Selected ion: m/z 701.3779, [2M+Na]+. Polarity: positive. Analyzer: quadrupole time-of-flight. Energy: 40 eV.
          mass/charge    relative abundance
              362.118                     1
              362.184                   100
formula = C20H25N3O2
fragments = 362.184 C20H25N3NaO2+
